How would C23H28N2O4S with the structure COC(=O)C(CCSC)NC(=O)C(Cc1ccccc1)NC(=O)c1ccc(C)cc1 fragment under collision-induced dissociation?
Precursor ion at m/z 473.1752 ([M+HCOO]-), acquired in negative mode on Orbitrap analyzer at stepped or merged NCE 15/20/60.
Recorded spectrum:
BEGIN PEAKS
#1 (41.998,23) CNO-
#2 (46.995,40) CH3S-
#3 (134.060,30)
#4 (212.070,13)
#5 (260.073,23)
#6 (292.100,28)
#7 (395.142,17) C22H23N2O3S-
#8 (427.168,100) C23H27N2O4S-
END PEAKS
